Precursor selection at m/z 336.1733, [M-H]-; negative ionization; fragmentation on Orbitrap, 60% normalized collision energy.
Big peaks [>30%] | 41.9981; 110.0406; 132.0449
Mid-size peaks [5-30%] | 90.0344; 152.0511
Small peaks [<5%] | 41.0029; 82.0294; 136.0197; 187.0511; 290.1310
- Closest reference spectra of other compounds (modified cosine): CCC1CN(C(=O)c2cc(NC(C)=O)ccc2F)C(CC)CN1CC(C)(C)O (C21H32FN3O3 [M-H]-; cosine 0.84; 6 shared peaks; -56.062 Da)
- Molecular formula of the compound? C17H24FN3O3
- What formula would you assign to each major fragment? 132.0449 C8H6NO-; 110.0406 C6H5FN-; 90.0344 C6H4N-; 82.0294 C4H4NO-; 41.9981 CNO-
- Name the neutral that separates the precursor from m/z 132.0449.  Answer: C9H17FN2O2
- Which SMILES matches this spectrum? CCC(CO)N1CCN(C(=O)c2cc(NC(C)=O)ccc2F)CC1
